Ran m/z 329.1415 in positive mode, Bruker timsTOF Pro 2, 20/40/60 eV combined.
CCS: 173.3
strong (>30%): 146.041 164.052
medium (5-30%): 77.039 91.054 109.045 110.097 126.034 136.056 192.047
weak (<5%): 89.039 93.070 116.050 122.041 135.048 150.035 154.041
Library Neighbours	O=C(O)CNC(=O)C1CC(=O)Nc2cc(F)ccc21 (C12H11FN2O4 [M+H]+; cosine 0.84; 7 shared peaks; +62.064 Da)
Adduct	[M+H]+
Formula	C17H17FN4O2
Fragments	164.052 C9H7FNO+, 146.041 C9H5FN+, 91.054 C7H7+
Groups	amide; lactam; benzene ring; aryl fluoride; alkyne
Smiles	Fc1cccc2c1NC(=O)C2CC(=O)NCCC1(CCC#C)N=N1
